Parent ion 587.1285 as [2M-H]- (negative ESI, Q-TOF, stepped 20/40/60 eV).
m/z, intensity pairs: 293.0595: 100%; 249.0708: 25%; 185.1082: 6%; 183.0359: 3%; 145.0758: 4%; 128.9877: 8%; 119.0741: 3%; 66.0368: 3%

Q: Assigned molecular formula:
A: C13H14N2O4S
Q: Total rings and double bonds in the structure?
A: 8
Q: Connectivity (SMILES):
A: C(C)c1cccc(NS(=O)(=O)c2c[nH]c(C(=O)O)c2)c1
